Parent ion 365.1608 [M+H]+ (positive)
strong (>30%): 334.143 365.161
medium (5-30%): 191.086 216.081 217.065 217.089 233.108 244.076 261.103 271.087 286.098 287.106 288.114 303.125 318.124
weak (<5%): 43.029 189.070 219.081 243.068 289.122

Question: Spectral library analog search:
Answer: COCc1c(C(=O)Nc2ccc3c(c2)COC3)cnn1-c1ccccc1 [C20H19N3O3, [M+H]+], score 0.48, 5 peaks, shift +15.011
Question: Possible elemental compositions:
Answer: C20H20N4O3 (0.0 ppm), C14H27F3O5S (+1.1 ppm), C13H20N10OS (-1.9 ppm); 40 CHNOPSFCl formulas within 5 ppm
Question: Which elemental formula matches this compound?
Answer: C20H20N4O3
Question: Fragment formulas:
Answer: 334.143 C19H18N4O2+; 303.125 C18H15N4O+; 286.098 C18H12N3O+; 261.103 C17H13N2O+; 244.076 C17H10NO+
Question: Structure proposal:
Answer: CON=C(N)c1ccc(-c2ccc(-c3ccc(C(N)=NOC)cc3)o2)cc1
Question: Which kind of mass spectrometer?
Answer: Orbitrap ID-X
Question: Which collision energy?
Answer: merged NCE 20/30/60
